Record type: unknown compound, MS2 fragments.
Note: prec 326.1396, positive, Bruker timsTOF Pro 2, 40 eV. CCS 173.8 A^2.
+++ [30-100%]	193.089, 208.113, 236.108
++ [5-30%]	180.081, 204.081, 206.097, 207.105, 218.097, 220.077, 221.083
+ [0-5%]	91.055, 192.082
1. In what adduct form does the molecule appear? [M+H]+
2. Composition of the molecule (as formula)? C19H19NO4
3. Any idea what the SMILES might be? c1cccc2c1N(C(=O)COC(=O)COC)c1ccccc1CC2
